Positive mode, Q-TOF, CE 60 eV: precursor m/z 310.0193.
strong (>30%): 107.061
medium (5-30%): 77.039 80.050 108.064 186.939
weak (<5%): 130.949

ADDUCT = [M+H]+
FORMULA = C12H12BrN3O2
SMILES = Cc1cc(Br)oc1C(=O)NCCc1ccnnc1
